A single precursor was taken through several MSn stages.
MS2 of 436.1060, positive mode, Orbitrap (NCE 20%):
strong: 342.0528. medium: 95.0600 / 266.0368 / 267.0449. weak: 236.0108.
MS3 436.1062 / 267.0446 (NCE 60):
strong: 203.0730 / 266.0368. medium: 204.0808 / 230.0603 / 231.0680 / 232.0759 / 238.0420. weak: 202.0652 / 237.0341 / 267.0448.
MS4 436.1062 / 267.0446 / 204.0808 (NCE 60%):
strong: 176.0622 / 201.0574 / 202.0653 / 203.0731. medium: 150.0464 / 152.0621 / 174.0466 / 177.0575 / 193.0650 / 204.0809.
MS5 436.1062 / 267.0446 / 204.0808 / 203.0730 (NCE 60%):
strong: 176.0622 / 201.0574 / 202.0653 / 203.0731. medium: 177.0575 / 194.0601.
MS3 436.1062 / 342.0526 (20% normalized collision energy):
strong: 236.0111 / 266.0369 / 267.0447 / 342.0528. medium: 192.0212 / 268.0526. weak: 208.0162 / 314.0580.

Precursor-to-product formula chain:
C23H19ClN3O4+, minus C5H6N2 gives C18H13ClNO4+
Q: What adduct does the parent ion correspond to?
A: [M+H]+
Q: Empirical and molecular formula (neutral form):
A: C23H18ClN3O4
Q: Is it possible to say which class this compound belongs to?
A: Quinolines and derivatives / Hydroxyquinolines
Q: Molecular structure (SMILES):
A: N(c1ccccn1)C(c1ccccc1OCC(=O)O)c1cc(Cl)c2cccnc2c1O
Q: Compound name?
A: Mcl1-IN-1
